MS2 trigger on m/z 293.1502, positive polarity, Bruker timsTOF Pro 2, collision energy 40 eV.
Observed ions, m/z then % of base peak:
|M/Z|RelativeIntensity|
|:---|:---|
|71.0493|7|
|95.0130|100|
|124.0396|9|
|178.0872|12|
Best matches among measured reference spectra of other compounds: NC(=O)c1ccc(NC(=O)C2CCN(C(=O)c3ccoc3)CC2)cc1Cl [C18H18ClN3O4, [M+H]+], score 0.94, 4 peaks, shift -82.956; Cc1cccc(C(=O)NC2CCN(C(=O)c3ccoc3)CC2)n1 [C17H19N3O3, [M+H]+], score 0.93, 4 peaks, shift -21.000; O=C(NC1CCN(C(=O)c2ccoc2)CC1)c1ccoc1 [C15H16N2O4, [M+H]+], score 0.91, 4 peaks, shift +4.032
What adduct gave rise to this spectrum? [M+H]+
Formulas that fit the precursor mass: C12H21FN2O5 (-1.8 ppm), C15H20N2O4 (+2.1 ppm), C14H25ClO4 (-4.2 ppm), C15H20F4O (-7.2 ppm), C6H19F3N8S (+8.1 ppm); 23 CHNOPSFCl formulas within 10 ppm
Candidate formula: C15H20N2O4
Which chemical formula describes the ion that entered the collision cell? C15H21N2O4+
Which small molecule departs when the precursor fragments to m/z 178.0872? C5H9NO2
Annotated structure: C1(C(=O)NC2CCN(C(=O)c3ccco3)CC2)CCCO1
